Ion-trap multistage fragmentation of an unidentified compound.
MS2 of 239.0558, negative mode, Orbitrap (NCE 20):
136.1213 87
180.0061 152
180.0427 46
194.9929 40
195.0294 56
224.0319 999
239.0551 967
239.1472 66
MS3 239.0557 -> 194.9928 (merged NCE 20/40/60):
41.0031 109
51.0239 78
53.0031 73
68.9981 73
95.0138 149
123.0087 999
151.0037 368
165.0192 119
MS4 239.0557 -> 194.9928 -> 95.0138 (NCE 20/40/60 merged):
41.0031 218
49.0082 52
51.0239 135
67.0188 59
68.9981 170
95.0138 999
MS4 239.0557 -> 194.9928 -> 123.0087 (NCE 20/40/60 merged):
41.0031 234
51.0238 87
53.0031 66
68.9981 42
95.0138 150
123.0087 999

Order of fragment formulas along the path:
C11H11O6- -(C3H8)-> C8H3O6- -(C3O4)-> C5H3O2-
C11H11O6- -(C3H8)-> C8H3O6- -(C2O3)-> C6H3O3-
1. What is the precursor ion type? [M-H]-
2. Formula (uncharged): C11H12O6
3. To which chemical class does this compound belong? Benzenoids > Benzene and substituted derivatives > Benzoic acids and derivatives
4. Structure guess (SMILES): COc1c(O)cc2c(c1O)C(C(C)O)OC2=O
5. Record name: 4,6-dihydroxy-3-(1-hydroxyethyl)-5-methoxy-3H-2-benzofuran-1-one
